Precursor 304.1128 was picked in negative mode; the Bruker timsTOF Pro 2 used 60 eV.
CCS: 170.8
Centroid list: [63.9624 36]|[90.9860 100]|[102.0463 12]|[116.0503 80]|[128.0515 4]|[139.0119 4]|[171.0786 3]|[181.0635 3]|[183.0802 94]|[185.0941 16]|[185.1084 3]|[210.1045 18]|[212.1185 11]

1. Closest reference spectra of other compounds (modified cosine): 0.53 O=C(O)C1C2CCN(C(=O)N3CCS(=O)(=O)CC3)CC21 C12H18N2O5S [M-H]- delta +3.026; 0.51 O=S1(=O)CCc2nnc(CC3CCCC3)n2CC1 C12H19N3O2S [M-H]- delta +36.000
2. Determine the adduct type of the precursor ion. [M-H]-
3. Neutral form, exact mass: 305.1198
4. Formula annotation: C15H19N3O2S
5. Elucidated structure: c1ccccc1C(CC)c1nnc2n1CCS(=O)(=O)CC2
6. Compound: 3-(1-phenylpropyl)-5H,6H,8H,9H-7lambda6-[1,2,4]triazolo[4,3-d][1,4]thiazepine-7,7-dione
